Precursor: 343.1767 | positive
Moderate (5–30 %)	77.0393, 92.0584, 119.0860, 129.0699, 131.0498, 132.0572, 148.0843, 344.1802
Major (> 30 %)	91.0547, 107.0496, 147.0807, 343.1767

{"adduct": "[M+H]+", "candidate_formulas": "C18H22N4O3 (+0.7 ppm), C16H24F2N4S (+1.3 ppm), C18H30O2S2 (+2.0 ppm), C15H26ClF3N2O (+2.5 ppm), C13H22F4N4O2 (+4.5 ppm); 49 CHNOPSFCl formulas within 10 ppm", "formula": "C18H22N4O3", "fragments": "147.0807 C10H11O+, 107.0496 C7H7O+, 91.0547 C7H7+", "smiles": "Nc1nnc(C23COCC2CN(Cc2ccccc2OC2CC2)C3)o1", "instrument": "Bruker timsTOF Pro 2", "collision_energy": "20/40/60 eV combined", "ccs": "179.5"}
